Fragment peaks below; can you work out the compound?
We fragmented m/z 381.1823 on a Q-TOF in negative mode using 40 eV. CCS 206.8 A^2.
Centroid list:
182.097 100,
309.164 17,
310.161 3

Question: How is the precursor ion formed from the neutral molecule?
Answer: [M-H]-
Question: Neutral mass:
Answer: 382.1893
Question: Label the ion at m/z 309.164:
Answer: C19H21N2O2-
Question: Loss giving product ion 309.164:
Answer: C3H4O2
Question: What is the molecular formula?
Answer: C22H26N2O4
Question: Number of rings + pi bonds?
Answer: 11
Question: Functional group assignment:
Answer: carboxylic acid; amide; benzene ring; pyridine
Question: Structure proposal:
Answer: Cc1ccc2nc(C3CC3)cc(C(=O)N(CCC(=O)O)CC3CCCO3)c2c1
Question: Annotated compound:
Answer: 3-[1-(2-cyclopropyl-6-methylquinolin-4-yl)-N-[(oxolan-2-yl)methyl]formamido]propanoic acid
